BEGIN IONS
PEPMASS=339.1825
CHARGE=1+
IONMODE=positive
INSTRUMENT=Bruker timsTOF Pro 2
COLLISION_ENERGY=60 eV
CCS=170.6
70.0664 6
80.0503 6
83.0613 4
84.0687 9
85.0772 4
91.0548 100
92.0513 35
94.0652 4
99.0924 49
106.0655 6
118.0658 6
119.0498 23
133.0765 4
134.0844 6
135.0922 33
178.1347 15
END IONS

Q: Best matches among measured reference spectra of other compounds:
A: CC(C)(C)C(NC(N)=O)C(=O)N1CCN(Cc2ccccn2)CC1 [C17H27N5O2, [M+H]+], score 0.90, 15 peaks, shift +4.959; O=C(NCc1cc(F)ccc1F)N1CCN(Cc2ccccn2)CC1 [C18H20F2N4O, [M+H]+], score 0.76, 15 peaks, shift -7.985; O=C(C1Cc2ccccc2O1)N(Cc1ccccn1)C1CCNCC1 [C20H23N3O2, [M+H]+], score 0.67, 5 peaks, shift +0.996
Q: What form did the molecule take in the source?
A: [M+H]+
Q: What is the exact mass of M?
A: 338.1743
Q: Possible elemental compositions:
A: C10H24FN8O2P (+2.5 ppm), C19H22N4O2 (+2.8 ppm), C13H24F2N4O4 (-4.0 ppm), C16H32ClO3P (-7.5 ppm); 37 CHNOPSFCl formulas within 10 ppm
Q: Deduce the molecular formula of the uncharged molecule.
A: C19H22N4O2
Q: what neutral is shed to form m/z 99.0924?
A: C14H12N2O2
Q: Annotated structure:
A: O=C(NC1COc2ccccc21)N1CCN(Cc2ccccn2)CC1
